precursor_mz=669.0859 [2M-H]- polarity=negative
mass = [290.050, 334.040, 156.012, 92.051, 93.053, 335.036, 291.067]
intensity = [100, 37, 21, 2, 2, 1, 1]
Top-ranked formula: C15H13NO6S
What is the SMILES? O=C(O)c1cc(S(=O)(=O)Nc2ccccc2)cc2c1OCCO2
MS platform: Bruker timsTOF Pro 2
Which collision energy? 40 eV
Collision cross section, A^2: 232.3
